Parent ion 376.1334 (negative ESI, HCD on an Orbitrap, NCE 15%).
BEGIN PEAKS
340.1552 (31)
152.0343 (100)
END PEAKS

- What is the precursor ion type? [M+Cl]-
- Candidate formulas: C21H19N5 (-0.1 ppm), C10H24FN7O3S (-1.6 ppm), C18H25F2NOS (+4.4 ppm); 20 CHNOPSFCl formulas within 5 ppm
- Determine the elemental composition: C21H19N5
- Substructures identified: benzene ring, imidazole, pyrimidine
- SMILES: Cc1nccn1-c1cc(NC(c2ccccc2)c2ccccc2)ncn1
- Identify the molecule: N-(diphenylmethyl)-6-(2-methyl-1H-imidazol-1-yl)pyrimidin-4-amine
